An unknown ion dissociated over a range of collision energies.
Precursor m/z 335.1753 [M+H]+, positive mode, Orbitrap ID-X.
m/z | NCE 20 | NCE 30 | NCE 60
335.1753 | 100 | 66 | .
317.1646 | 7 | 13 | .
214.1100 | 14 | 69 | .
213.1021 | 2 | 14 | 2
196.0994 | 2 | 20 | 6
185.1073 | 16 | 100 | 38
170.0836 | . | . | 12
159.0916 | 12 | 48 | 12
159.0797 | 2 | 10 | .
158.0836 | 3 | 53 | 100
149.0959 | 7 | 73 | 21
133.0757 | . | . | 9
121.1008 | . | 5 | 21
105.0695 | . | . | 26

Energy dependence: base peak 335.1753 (C21H23N2O2+) at low CE -> 158.0836 (C10H10N2+) at high CE.
Which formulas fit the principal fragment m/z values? 317.1646 C21H21N2O+; 214.1100 C13H14N2O+; 213.1021 C13H13N2O+; 196.0994 C13H12N2+; 185.1073 C12H13N2+; 170.0836 C11H10N2+; 159.0916 C10H11N2+; 158.0836 C10H10N2+. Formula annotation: C21H22N2O2. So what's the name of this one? 2-(3,4-dimethylphenoxy)-N-(2-methyl-8-quinolinyl)propanamide. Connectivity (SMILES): Cc1ccc2cccc(NC(=O)C(C)Oc3ccc(C)c(C)c3)c2n1.
